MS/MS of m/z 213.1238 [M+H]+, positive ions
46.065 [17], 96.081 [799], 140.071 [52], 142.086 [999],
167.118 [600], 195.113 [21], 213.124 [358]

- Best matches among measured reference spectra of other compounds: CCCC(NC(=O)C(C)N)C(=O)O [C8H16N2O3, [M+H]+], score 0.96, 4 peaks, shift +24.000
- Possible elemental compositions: C10H16N2O3 (+2.0 ppm), C8H18F2N2S (+3.1 ppm), C7H17FN2O4 (-3.4 ppm)
- Determine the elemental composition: C10H16N2O3
- Proposed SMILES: CCNC(=O)N1C2CCC(C2)C1C(=O)O
- MS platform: Orbitrap ID-X
- Energy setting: 20% (normalized)
